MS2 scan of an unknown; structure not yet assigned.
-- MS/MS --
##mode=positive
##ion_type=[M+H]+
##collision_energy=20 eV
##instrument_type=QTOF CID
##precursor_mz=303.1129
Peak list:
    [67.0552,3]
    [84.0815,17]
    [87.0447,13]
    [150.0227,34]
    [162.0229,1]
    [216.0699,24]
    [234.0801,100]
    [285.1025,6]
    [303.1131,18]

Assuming [M+H]+, subtracting the adduct gives 303.1129 - 1.0073 = 302.1056 Da for the neutral.
Taking C11H18N4O4S from the 51 candidates at 10 ppm (+2.5 ppm error, RDBE 5).
Breaking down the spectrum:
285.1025 C11H17N4O3S+, loss of water (H2O)
234.0801 C9H16NO4S+, loss of C2H3N3
216.0699 C9H14NO3S+, loss of C2H5N3O
150.0227 C4H8NO3S+, loss of C7H11N3O
87.0447 C4H7O2+, loss of C7H12N4O2S
84.0815 C5H10N+, loss of C6H9N3O4S; tetrahydropyridinium (piperidine type)
The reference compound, O=C(O)CCCS(=O)(=O)N1CCCC(n2ccnn2)C1, has the formula C11H18N4O4S.
